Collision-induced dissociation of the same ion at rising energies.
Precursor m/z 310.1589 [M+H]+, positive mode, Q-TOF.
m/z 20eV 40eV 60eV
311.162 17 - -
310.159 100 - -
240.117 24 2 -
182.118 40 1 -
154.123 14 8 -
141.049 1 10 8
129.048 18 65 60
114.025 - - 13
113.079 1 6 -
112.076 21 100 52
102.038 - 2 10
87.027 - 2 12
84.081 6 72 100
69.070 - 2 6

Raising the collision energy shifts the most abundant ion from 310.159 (C15H24N3O2S+) to 84.081 (C5H10N+).
1. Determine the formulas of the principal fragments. 240.117 C11H18N3OS+; 182.118 C10H16NO2+; 154.123 C9H16NO+; 129.048 C5H9N2S+; 114.025 C4H6N2S+; 112.076 C6H10NO+; 84.081 C5H10N+
2. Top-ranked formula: C15H23N3O2S
3. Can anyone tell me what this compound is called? 1-butanoyl-N-(5-ethyl-1,3-thiazol-2-yl)piperidine-3-carboxamide
4. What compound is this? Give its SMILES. CCCC(=O)N1CCCC(C(=O)Nc2ncc(CC)s2)C1
